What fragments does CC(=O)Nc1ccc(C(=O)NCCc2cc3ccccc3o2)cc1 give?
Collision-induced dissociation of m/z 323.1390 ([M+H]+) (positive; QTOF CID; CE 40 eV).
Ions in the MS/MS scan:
91.0547  8% "C7H7+" | 92.0496  7% "C6H6N+"
94.0653  19% "C6H8N+" | 115.0545  21% "C9H7+"
117.0703  99% "C9H9+" | 120.0448  100% "C7H6NO+"
121.0290  18% | 127.0544  13% "C10H7+"
136.0763  15% "C8H10NO+" | 145.0656  44% "C10H9O+"
162.0555  44% "C9H8NO2+" | 179.0822  9% "C9H11N2O2+"
Collision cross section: 181.5
